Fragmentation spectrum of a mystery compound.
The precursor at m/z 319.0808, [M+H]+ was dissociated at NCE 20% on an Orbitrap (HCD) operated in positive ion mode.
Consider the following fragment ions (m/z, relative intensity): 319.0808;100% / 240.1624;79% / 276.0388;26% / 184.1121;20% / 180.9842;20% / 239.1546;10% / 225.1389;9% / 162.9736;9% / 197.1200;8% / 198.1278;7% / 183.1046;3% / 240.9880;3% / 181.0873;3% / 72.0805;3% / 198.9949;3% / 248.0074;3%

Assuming [M+H]+, subtracting the adduct gives 319.0808 - 1.0073 = 318.0735 Da for the neutral.
Elemental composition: C16H19BrN2, +1.1 ppm, RDBE 8.
Peak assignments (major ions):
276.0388 C14H15BrN+, loss of C2H5N
240.1624 C16H20N2+, loss of a bromine radical (Br)
239.1546 C16H19N2+, loss of hydrogen bromide (BrH)
225.1389 C15H17N2+, loss of CH3Br
198.1278 C14H16N+, loss of C2H4BrN
197.1200 C14H15N+, loss of C2H5BrN
184.1121 C13H14N+, loss of C3H6BrN
Substructures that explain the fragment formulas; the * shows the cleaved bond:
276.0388 *CCn1c2c(c3cc(Br)ccc31)CCCC2*
240.1624 *c1ccc2c(c1)c1c3n2CCN(CC)C3CCC1
239.1546 *c1ccc2c(c1)c1c3n2CCN(CC)C3CCC1
225.1389 *CN1CCn2c3c(c4cc(*)ccc42)CCCC31
Thus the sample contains Antidepressant agent 1 (C16H19BrN2), drawn as CCN1CCn2c3c(c4cc(Br)ccc42)CCCC31.
